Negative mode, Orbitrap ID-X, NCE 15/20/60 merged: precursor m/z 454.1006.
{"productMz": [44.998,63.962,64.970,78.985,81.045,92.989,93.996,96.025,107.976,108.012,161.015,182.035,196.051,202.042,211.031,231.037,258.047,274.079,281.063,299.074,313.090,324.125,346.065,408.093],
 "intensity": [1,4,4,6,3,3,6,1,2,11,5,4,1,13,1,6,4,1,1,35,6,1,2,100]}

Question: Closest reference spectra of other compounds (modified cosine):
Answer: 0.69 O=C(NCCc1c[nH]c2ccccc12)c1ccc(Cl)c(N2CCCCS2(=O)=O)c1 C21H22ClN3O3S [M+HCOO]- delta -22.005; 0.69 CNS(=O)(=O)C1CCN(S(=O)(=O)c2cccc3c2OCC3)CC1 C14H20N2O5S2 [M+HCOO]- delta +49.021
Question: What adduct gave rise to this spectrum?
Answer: [M+HCOO]-
Question: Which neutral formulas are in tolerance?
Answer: C12H20F4N3O6P (-0.5 ppm), C13H20ClF4N3O5 (-0.9 ppm), C17H17F2N5O3S (+0.9 ppm); 91 CHNOPSFCl formulas within 5 ppm
Question: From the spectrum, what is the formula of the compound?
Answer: C17H17F2N5O3S
Question: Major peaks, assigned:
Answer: 408.093 C17H16F2N5O3S-, 108.012 C2H6NO2S-, 93.996 CH4NO2S-, 78.985 CH3O2S-, 64.970 HO2S-
Question: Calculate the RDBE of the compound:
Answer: 11
Question: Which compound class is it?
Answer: Benzenoids > Benzene and substituted derivatives > Anilides
Question: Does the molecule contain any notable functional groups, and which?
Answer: amide, sulfonamide, guanidine, benzene ring, pyridine, aryl fluoride
Question: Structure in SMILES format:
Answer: c1cc(F)cnc1C(=O)Nc1ccc(F)c(C2(C)CS(=O)(=O)N(C)C(N)=N2)c1
Question: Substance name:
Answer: Verubecestat
